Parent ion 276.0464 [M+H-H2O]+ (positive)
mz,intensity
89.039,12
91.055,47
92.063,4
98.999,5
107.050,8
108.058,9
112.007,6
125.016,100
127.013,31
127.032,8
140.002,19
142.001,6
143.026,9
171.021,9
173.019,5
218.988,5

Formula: C11H16ClNO4S
Fragments: 218.988 C8H8ClO3S+; 143.026 C7H8ClO+; 140.002 C7H5ClO+; 127.032 C7H8Cl+; 125.016 C7H6Cl+; 107.050 C7H7O+; 91.055 C7H7+; 89.039 C7H5+
Groups: alcohol; methoxy; sulfonamide; benzene ring; aryl chloride
Smiles: COc1cc(C)c(Cl)cc1S(=O)(=O)NCCCO
Instrument: Bruker timsTOF Pro 2
Collision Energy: 40 eV
Ccs: 153.3
